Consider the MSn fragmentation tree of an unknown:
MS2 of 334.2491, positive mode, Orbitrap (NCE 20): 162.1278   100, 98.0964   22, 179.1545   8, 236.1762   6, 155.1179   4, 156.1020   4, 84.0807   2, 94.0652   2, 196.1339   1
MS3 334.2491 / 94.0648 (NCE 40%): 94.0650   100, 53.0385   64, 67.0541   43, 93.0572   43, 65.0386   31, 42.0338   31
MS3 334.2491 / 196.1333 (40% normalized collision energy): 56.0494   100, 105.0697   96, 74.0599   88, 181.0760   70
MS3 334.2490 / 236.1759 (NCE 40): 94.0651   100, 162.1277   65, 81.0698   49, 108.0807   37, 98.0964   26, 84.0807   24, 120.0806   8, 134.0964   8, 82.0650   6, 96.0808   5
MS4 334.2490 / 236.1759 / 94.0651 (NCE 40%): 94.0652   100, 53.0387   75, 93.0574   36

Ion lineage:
C19H32N3O2+, minus C13H24N2O2 gives C6H8N+
C19H32N3O2+, minus C8H14N2 gives C11H18NO2+
C19H32N3O2+, minus C6H10O gives C13H22N3O+, minus C7H14N2O gives C6H8N+
Adduct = [M+H]+
Formula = C19H31N3O2
Smiles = Cn1cccc1C1CCCCCN1C(=O)CNC(=O)CC(C)(C)C
